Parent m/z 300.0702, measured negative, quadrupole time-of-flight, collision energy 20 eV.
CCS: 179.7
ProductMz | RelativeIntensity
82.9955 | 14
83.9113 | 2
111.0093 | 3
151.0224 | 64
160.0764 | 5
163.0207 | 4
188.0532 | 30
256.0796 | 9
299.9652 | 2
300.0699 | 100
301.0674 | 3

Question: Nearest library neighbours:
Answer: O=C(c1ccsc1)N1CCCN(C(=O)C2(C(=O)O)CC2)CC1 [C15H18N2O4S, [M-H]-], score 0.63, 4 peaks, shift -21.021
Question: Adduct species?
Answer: [M-H]-
Question: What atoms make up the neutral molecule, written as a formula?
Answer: C16H15NO3S
Question: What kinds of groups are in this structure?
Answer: carboxylic acid, amide, benzene ring, thiophene
Question: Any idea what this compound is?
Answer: 2-{phenyl[(thiophen-3-yl)methyl]carbamoyl}cyclopropane-1-carboxylic acid
Question: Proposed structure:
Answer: c1ccccc1N(Cc1ccsc1)C(=O)C1CC1C(=O)O
